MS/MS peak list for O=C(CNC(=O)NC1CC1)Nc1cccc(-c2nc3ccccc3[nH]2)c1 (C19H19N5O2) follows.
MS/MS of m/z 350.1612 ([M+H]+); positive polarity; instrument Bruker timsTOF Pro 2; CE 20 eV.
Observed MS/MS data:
strong (>30%): 210.1028 [C13H12N3+] 267.1241 [C15H15N4O+] 350.1611 [C19H20N5O2+]
medium (5-30%): 293.1034 [C16H13N4O2+]
weak (<5%): 141.0658 [C6H9N2O2+]
Ion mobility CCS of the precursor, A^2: 184.9
